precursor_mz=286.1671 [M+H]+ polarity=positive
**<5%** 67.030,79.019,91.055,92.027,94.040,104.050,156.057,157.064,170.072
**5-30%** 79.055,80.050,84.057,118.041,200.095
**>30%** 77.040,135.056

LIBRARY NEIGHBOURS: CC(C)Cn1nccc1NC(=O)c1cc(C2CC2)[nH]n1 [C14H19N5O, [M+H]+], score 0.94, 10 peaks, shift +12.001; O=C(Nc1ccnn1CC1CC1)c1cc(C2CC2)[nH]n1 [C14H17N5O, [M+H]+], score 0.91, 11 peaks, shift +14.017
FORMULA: C15H19N5O
SMILES: n1[nH]c(C2CC2)cc1C(=O)Nc1ccnn1C1CCCC1
INSTRUMENT: Bruker timsTOF Pro 2
COLLISION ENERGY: 60 eV
CCS: 172.6
